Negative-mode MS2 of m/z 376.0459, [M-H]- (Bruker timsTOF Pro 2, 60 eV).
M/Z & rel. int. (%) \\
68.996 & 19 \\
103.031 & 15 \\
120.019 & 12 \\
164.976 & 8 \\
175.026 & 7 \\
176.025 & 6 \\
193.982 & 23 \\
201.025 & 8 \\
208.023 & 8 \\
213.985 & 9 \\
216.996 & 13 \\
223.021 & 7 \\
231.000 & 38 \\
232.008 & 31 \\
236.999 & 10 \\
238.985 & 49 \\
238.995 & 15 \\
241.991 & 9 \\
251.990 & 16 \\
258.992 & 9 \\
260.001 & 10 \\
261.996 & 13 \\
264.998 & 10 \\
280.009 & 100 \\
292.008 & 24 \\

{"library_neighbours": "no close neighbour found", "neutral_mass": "377.0554", "formula": "C15H12ClF4N3O2", "fragments": "292.008 C13H5ClF2N3O-, 280.009 C12H5ClF2N3O-, 232.008 C11H4ClFN3-", "rdbe": "9", "groups": "amide, benzene ring, imidazole, trifluoromethyl, aryl fluoride, aryl chloride", "smiles": "O=C(NC(c1ccc(F)c(Cl)c1)C(F)(F)F)c1cn2c(n1)COCC2", "name": "N-[1-(3-chloro-4-fluorophenyl)-2,2,2-trifluoroethyl]-5H,6H,8H-imidazo[2,1-c][1,4]oxazine-2-carboxamide"}
